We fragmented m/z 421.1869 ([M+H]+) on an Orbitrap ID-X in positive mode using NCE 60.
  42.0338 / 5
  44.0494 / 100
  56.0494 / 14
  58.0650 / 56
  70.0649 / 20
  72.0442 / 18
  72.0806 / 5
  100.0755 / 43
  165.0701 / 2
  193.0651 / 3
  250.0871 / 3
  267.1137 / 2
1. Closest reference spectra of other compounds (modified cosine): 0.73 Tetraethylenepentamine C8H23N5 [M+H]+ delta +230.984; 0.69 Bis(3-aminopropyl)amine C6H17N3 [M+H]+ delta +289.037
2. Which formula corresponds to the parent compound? C23H24N4O4
3. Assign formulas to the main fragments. 100.0755 C5H10NO+; 72.0442 C3H6NO+; 70.0649 C4H8N+; 58.0650 C3H8N+; 44.0494 C2H6N+
4. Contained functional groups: amide, secondary amine, nitrile, benzene ring
5. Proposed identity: brensocatib
6. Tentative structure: Cn1c(=O)oc2ccc(-c3ccc(CC(C#N)NC(=O)C4CNCCCO4)cc3)cc21
